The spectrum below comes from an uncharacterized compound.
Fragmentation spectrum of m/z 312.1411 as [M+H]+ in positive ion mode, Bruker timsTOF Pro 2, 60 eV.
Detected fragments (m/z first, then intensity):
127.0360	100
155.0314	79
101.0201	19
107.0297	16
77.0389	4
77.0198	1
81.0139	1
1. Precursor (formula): C16H20F2NO3+
2. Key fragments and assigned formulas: 155.0314 C8H5F2O+; 127.0360 C7H5F2+; 107.0297 C7H4F+; 77.0389 C6H5+
3. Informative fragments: 77.0389 = phenyl
4. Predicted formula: C16H19F2NO3
5. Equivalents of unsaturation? 7
6. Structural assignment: Cc1ccc(C(=O)N2CCCC(CCC(=O)O)C2)c(F)c1F
